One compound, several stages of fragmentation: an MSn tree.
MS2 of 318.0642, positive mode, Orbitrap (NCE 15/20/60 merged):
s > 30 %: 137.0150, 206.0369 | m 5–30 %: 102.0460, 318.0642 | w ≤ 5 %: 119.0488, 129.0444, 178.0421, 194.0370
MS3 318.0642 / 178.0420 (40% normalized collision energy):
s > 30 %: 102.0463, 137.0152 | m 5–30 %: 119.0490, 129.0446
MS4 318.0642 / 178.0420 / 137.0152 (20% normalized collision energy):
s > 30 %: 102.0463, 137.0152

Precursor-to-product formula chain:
C15H13ClN3O3+, minus C5H4N2O3 gives C10H9ClN+, minus C2H3N gives C8H6Cl+
1. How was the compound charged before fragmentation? [M+H]+
2. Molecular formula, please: C15H12ClN3O3
3. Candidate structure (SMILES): Cc1nc(CNC(=O)c2cnco2)oc1-c1ccc(Cl)cc1
